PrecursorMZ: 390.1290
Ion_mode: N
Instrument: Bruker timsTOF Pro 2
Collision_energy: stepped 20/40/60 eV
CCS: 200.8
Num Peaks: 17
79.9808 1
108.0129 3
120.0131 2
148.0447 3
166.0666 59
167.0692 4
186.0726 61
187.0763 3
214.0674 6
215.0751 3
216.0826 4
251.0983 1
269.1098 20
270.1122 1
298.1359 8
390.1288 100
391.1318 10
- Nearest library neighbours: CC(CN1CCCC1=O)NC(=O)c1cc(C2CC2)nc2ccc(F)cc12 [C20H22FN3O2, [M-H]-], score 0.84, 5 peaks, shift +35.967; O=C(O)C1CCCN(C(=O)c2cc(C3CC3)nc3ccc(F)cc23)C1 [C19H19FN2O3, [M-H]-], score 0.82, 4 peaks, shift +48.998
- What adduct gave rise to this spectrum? [M-H]-
- Neutral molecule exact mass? 391.1366
- What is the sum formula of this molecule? C19H22FN3O3S
- Parent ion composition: C19H21FN3O3S-
- Candidate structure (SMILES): N1(S(=O)(=O)CC)CC(CNC(=O)c2cc(C3CC3)nc3ccc(F)cc23)C1
